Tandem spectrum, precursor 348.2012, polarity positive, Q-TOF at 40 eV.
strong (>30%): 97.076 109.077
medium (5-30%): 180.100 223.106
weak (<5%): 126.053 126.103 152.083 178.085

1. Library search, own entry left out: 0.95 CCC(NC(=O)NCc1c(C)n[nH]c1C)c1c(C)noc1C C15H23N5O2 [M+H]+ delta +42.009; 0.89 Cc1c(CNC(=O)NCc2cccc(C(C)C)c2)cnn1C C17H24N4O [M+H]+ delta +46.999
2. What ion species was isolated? [M+H]+
3. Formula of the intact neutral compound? C15H24F3N5O
4. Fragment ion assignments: 223.106 C9H14F3N2O+; 180.100 C8H13F3N+; 152.083 C7H10N3O+; 97.076 C5H9N2+
5. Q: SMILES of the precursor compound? C(N1CCC(CNC(=O)NCc2cnn(C)c2C)CC1)C(F)(F)F
